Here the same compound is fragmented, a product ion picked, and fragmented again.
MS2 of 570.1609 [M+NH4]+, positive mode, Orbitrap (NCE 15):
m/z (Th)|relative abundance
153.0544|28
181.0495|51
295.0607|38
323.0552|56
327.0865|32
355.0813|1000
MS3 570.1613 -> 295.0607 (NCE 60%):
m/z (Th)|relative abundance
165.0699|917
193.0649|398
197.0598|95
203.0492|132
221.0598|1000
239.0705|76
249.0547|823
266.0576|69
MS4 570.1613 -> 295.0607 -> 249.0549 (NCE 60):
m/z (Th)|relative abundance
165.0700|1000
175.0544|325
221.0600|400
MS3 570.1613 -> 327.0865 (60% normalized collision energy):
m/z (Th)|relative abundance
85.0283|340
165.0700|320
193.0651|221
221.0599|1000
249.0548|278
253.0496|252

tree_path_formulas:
C28H28NO12+ -(C11H17NO7)-> C17H11O5+ -(CH2O2)-> C16H9O3+
C28H28NO12+ -(C10H13NO6)-> C18H15O6+
1. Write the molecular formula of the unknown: C28H24O12
2. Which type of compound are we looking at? 2-arylbenzofuran flavonoids
3. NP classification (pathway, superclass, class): Shikimates and Phenylpropanoids; Lignans; Neolignans
4. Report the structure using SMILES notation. COC(=O)C1c2c(C=CC(=O)OC(Cc3ccc(O)c(O)c3)C(=O)O)ccc(O)c2OC1c1ccc(O)c(O)c1
5. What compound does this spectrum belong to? Monomethyl lithospermate
